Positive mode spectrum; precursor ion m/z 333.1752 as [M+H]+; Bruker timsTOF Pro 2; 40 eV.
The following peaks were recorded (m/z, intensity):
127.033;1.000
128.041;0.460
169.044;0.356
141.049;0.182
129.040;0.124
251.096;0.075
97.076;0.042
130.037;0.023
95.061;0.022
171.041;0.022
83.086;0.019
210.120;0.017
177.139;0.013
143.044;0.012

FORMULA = C17H24N4OS
SMILES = Cc1nc(SCc2nc(C3CC3)no2)n(C2CCCCC2)c1C
